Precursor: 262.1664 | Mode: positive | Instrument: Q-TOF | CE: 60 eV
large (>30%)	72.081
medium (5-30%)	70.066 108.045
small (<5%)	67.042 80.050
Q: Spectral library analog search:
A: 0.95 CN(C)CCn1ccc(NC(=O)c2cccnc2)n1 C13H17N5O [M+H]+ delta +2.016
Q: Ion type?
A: [M+H]+
Q: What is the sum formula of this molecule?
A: C13H19N5O
Q: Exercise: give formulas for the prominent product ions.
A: 108.045 C6H6NO+, 72.081 C4H10N+, 70.066 C4H8N+
Q: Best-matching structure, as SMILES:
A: CN(C)CCn1cc(NC(=O)c2cccn2C)cn1
